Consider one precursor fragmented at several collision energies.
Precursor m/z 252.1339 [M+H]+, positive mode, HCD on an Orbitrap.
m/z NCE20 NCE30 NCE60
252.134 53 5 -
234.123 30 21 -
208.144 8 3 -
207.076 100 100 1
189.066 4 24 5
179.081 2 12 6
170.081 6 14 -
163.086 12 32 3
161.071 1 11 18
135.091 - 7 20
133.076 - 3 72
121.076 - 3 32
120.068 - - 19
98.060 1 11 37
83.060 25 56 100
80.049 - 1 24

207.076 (C10H11N2O3+) dominates at low energy and 83.060 (C4H7N2+) at high energy.
Fragments: 234.123 C12H16N3O2+, 207.076 C10H11N2O3+, 189.066 C10H9N2O2+, 179.081 C9H11N2O2+, 170.081 C8H12NO3+, 163.086 C9H11N2O+, 161.071 C9H9N2O+, 135.091 C8H11N2+
Formula: C12H17N3O3
Smiles: CCN1C(=O)CCC(C(=O)O)C1c1nccn1C
